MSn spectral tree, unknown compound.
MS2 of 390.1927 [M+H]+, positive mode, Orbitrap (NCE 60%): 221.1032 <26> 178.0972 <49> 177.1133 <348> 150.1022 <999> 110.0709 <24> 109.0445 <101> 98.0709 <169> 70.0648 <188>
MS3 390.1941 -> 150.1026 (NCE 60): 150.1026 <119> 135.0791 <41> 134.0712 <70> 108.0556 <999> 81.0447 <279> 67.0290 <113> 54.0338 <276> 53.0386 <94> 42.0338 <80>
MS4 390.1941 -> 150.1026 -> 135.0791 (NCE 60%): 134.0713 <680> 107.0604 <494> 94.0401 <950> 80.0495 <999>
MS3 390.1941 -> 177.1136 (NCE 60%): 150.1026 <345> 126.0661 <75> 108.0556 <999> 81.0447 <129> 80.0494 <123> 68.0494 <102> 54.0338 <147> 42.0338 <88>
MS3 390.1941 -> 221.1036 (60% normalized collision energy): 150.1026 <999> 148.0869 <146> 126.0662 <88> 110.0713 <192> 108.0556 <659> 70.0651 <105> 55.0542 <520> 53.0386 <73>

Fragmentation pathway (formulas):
C19H25FN5O3+ -(C11H13FN2O3)-> C8H12N3+ -(CH3)-> C7H9N3+
C19H25FN5O3+ -(C10H12FNO3)-> C9H13N4+
C19H25FN5O3+ -(C9H12FNO)-> C10H13N4O2+
Question: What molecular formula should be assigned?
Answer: C19H24FN5O3
Question: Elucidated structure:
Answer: Cn1ccc(N2CCCC(NC(=O)NC(CO)Cc3ccc(F)cc3)C2=O)n1
